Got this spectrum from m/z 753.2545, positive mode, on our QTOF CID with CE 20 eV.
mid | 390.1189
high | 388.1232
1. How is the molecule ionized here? [2M+Na]+
2. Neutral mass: 365.1331
3. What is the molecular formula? C15H27NO5S2
